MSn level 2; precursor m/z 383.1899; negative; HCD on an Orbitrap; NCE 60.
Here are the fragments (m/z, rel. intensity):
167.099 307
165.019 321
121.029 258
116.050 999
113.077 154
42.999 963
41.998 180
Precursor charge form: [M-H]-. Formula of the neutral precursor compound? C19H25BN4O4. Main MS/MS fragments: 167.099 C7H12BN2O2-; 116.050 C8H6N-; 113.077 C5H10BO2-; 42.999 BO2-; 41.998 CNO-. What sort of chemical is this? Organic acids and derivatives > Carboxylic acids and derivatives > Amino acids, peptides, and analogues. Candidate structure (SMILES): CC(C)CC(NC(=O)C(Cc1ccccc1)NC(=O)c1cnccn1)B(O)O. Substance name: Bortezomib.
